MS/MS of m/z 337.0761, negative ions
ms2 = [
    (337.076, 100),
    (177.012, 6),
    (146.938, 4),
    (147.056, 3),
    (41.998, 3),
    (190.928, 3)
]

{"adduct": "[M-H]-", "formula": "C17H14N4O2S", "fragments": "177.012 C8H5N2OS-; 147.056 C8H7N2O-", "diagnostic_ions": "41.998 = cyanate", "smiles": "Cn1nccc1-c1ccc(CNC(=O)c2ccc3ncsc3c2)o1", "instrument": "Orbitrap ID-X", "collision_energy": "20% (normalized)"}
